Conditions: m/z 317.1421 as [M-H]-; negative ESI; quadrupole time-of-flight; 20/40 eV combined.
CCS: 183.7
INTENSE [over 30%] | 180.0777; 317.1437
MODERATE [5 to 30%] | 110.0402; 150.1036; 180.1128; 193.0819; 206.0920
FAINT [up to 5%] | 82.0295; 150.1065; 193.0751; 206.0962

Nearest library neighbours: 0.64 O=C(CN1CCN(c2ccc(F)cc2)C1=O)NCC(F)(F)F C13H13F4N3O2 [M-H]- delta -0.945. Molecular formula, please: C16H19FN4O2. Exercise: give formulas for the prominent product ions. 206.0920 C10H12N3O2-; 180.1128 C9H14N3O-; 180.0777 C8H10N3O2-; 150.1036 C8H12N3-; 110.0402 C6H5FN-. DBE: 9. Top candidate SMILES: O=C(NC1C2CNCC21)N1CCN(c2cccc(F)c2)C(=O)C1.
